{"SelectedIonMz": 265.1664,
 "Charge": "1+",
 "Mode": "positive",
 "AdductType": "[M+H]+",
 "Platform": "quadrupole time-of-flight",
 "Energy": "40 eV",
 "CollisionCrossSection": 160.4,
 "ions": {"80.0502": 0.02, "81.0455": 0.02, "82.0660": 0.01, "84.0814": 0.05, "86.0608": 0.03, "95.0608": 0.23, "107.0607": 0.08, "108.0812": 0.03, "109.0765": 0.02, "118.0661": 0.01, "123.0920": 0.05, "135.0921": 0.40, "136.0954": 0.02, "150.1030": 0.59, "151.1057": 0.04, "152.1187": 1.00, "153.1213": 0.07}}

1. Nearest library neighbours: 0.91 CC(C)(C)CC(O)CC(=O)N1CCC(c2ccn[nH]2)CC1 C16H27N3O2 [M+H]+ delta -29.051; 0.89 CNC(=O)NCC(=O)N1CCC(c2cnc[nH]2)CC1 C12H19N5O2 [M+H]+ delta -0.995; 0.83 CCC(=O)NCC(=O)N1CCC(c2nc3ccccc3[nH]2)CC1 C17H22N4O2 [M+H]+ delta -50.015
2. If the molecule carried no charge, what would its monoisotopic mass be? 264.1586
3. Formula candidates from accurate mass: C13H20N4O2 (+1.9 ppm), C13H28OS2 (+3.7 ppm), C11H25N2O3P (-4.4 ppm), C12H25ClN2O2 (-5.0 ppm); 7 CHNOPSFCl formulas within 10 ppm
4. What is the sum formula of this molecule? C13H20N4O2
5. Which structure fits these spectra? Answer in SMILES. CC(=O)NC(C)C(=O)N1CCC(c2c[nH]cn2)CC1
6. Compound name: N-{1-[4-(1H-imidazol-4-yl)piperidin-1-yl]-1-oxopropan-2-yl}acetamide
